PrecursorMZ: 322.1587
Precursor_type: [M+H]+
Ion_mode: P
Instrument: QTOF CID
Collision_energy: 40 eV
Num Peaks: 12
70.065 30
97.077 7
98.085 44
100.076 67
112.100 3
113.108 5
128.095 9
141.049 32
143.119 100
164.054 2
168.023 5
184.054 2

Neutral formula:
C16H23N3O2S
Annotated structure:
C1CSc2ccccc2N1C(=O)CN1CCN(CCO)CC1
